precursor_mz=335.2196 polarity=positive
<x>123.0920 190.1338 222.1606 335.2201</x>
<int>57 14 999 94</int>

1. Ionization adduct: [M+H]+
2. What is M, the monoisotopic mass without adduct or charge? 334.2117
3. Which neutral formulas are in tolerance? C16H26N6O2 (+1.8 ppm), C15H31ClN4O2 (-3.7 ppm), C11H27ClN10 (+4.4 ppm), C18H35ClOS (+7.8 ppm), C13H27F5N4 (-9.8 ppm); 23 CHNOPSFCl formulas within 10 ppm
4. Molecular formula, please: C16H26N6O2
5. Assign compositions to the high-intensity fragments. 222.1606 C12H20N3O+; 123.0920 C7H11N2+
6. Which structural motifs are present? methoxy; tertiary amine; pyrrolidine; pyrazole
7. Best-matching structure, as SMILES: CCn1cc(CCN2CC(OC)CC2c2n[nH]c(=O)n2CC)cn1
8. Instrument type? Bruker timsTOF Pro 2
9. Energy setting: 20 eV
10. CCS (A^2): 179.0
